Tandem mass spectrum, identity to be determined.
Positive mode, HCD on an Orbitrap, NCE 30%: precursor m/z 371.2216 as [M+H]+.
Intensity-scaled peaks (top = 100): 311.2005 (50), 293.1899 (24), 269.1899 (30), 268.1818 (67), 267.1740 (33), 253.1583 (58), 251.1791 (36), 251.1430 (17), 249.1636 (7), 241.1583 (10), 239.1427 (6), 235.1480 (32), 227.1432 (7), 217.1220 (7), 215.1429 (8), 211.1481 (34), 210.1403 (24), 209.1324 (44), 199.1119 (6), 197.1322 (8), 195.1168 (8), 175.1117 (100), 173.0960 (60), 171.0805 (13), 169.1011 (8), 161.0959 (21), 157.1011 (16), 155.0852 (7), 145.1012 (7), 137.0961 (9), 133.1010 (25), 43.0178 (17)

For [M+H]+ the neutral molecule weighs 371.2216 - 1.0073 = 370.2143.
Of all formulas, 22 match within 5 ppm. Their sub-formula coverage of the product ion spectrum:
C23H30O4 -0.2 ppm, 100%
C13H28F2N6O4 +0.8 ppm, 64%
C17H31N4O3P +2.6 ppm, 81%
C16H27FN6O3 +3.9 ppm, 83%
Highest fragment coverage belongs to C23H30O4, which deviates by -0.2 ppm and has RDBE 9.
Fragment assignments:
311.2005 C21H27O2+, loss of acetic acid (C2H4O2)
268.1818 C19H24O+, loss of C4H7O3
253.1583 C18H21O+, loss of C5H10O3
251.1791 C19H23+, loss of C4H8O4
209.1324 C16H17+, loss of C7H14O4
175.1117 C12H15O+, loss of C11H16O3
173.0960 C12H13O+, loss of C11H18O3
Each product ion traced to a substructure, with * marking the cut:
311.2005 *C1(C(C)=O)CCC2C3C=C(C)C4=CC(=O)CCC4C3CCC21C
268.1818 *C1(*)CCC2C3C=C(C)C4=CC(=O)CCC4C3CCC21C
253.1583 *CCC1C2C=C(C)C3=CC(=O)CCC3C2CCC1(*)C
175.1117 *CC1C(*)C=C(C)C2=CC(=O)CCC21
Assign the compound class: Lipids and lipid-like molecules > Steroids and steroid derivatives > Pregnane steroids
What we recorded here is Nomegestrol acetate, with formula C23H30O4 and SMILES CC(=O)OC1(C(C)=O)CCC2C3C=C(C)C4=CC(=O)CCC4C3CCC21C.
A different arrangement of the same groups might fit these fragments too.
